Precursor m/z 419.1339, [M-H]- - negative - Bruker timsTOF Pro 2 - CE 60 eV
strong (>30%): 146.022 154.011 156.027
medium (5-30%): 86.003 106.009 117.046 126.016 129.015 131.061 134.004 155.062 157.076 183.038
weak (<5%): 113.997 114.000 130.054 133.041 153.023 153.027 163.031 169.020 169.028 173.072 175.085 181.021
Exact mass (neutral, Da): 420.1409. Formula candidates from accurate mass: C20H19F3N4O3 (+0.6 ppm), C16H33ClO6S2 (+1.1 ppm), C20H22F2N4O2S (-4.7 ppm), C15H34ClN2O3PS2 (-6.0 ppm); 197 CHNOPSFCl formulas within 10 ppm. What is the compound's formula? C20H19F3N4O3. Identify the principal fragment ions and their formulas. 156.027 C7H4F2NO-, 154.011 C7H2F2NO-, 146.022 C6H3F3N-. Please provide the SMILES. O=C(CNc1ccccc1N1CCCC1=O)NCC(=O)Nc1ccc(F)c(F)c1F.
